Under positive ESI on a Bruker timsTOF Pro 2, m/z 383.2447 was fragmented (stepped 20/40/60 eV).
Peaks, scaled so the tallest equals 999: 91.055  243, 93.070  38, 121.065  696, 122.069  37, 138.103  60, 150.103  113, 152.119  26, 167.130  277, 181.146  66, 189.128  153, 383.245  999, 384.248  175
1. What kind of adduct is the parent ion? [M+H]+
2. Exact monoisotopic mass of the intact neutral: 382.2369
3. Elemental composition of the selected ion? C22H31N4O2+
4. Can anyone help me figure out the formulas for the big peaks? 167.130 C8H15N4+; 121.065 C8H9O+; 91.055 C7H7+
5. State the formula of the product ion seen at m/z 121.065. C8H9O+
6. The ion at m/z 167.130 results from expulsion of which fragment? C14H16O2
7. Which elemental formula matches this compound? C22H30N4O2
8. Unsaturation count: 10
9. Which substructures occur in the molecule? amide; methoxy; benzene ring
10. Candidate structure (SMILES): COc1ccccc1C1(C(=O)NCc2nnc3n2CCCCC3)CCCCC1
